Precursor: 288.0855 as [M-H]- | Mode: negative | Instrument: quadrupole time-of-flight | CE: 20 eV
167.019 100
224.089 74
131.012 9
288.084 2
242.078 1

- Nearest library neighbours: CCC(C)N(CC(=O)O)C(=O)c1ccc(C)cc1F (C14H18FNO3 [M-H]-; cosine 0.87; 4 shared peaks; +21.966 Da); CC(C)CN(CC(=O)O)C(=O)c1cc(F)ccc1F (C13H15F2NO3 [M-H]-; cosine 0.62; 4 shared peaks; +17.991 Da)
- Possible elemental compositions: C13H14F3NO3 (+0.7 ppm), C8H20FN3O3S2 (-0.8 ppm), C10H15F4NO4 (-3.3 ppm), C6H20ClN7S2 (+6.1 ppm), C11H13F6NO (+9.1 ppm); 37 CHNOPSFCl formulas within 10 ppm
- Molecular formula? C13H14F3NO3
- Which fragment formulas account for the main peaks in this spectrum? 224.089 C12H12F2NO-; 167.019 C8H3F2NO-; 131.012 C6H2F3-
- Proposed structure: CCC(C)N(CC(=O)O)C(=O)c1ccc(F)c(F)c1F
- Structure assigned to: 2-[N-(butan-2-yl)-1-(2,3,4-trifluorophenyl)formamido]acetic acid
